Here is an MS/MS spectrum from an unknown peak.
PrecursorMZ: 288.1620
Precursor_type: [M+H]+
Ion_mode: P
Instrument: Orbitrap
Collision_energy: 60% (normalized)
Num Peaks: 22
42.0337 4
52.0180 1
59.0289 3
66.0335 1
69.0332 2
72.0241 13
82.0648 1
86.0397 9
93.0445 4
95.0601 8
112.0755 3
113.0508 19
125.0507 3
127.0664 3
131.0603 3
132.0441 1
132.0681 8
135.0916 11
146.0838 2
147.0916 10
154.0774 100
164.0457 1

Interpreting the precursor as [M+H]+ gives M = 288.1620 - 1.0073, i.e. 287.1547 Da.
Searched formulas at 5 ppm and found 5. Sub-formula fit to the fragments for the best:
C15H18FN5 +0.3 ppm, 97%
C7H22FN7O2S +2.6 ppm, 14%
C12H19F2N5O -3.6 ppm, 98%
Tied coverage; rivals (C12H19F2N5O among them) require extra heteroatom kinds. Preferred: C15H18FN5, +0.3 ppm, RDBE 9.
Explaining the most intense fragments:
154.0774 C7H9FN3+, loss of C8H10N2
147.0916 C9H11N2+, loss of C6H8FN3
135.0916 C8H11N2+, loss of C7H8FN3
113.0508 C5H6FN2+, loss of C10H13N3
95.0601 C5H7N2+, loss of C10H12FN3
93.0445 C5H5N2+, loss of C10H14FN3
42.0337 C2H4N+, loss of C13H15FN4
Bond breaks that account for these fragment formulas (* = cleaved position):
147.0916 *CC(C*)c1nc(C)cc(C)n1
Best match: 4-[3-(4,6-dimethylpyrimidin-2-yl)azetidin-1-yl]-5-fluoro-2,6-dimethylpyrimidine (C15H18FN5), SMILES Cc1cc(C)nc(C2CN(c3nc(C)nc(C)c3F)C2)n1
